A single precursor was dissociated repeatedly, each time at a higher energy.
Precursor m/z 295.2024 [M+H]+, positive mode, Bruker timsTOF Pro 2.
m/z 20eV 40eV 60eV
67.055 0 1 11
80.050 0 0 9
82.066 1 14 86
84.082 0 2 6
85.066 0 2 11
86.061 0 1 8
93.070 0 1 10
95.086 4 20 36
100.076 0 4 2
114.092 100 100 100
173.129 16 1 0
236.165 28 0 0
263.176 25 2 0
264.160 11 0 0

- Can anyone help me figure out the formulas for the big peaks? 264.160 C15H22NO3+, 263.176 C15H23N2O2+, 236.165 C14H22NO2+, 173.129 C8H17N2O2+, 114.092 C6H12NO+, 95.086 C7H11+, 93.070 C7H9+, 85.066 C5H9O+
- Chemical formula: C16H26N2O3
- What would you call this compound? 1-[2-(cyclohex-1-en-1-yl)acetyl]-2-(methoxymethyl)-N-methylpyrrolidine-2-carboxamide
- Suggested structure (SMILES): CNC(=O)C1(COC)CCCN1C(=O)CC1=CCCCC1
